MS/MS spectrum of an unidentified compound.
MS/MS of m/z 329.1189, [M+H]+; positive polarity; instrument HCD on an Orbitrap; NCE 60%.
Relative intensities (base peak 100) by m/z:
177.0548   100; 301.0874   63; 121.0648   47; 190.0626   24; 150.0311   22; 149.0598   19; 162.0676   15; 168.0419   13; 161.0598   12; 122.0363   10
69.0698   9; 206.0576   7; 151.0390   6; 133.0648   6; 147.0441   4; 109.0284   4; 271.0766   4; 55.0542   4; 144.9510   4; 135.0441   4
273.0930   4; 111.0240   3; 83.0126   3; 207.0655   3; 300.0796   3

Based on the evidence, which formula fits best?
C19H17FO4
Resolved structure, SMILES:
CCOc1ccc2c(=O)c(Oc3ccc(F)cc3)c(C)oc2c1C
